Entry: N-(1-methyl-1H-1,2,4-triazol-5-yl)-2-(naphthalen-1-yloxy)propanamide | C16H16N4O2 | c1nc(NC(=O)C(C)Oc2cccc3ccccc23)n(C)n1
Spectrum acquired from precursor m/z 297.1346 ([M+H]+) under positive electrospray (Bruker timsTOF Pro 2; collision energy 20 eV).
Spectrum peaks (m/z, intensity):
97.0517|3
98.0592|22
99.0671|100
125.0461|7
125.0828|59
153.0780|9
154.0858|87
171.0812|27
199.0757|11
251.1306|3
279.1246|4
297.1348|29
Collision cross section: 165.3
